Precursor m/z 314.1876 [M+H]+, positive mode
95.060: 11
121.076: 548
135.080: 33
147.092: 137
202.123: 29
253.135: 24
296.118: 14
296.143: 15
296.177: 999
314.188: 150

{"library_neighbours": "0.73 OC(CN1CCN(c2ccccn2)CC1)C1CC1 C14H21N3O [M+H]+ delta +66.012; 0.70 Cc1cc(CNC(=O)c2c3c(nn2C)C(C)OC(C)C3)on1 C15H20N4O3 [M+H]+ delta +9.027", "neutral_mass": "313.1790", "candidate_formulas": "C9H25FN7O2P (+3.8 ppm), C18H23N3O2 (+4.1 ppm), C13H29FNO4P (-4.8 ppm); 13 CHNOPSFCl formulas within 5 ppm", "formula": "C18H23N3O2", "fragments": "296.177 C18H22N3O+; 147.092 C9H11N2+; 135.080 C9H11O+; 121.076 C7H9N2+", "neutral_losses": "H2O (water) to 296.177", "name": "1-(4-METHOXYPHENYL)-2-[4-(PYRIDIN-2-YL)PIPERAZIN-1-YL]ETHAN-1-OL", "smiles": "COc1ccc(C(O)CN2CCN(c3ccccn3)CC2)cc1", "instrument": "Orbitrap ID-X", "collision_energy": "20% (normalized)"}
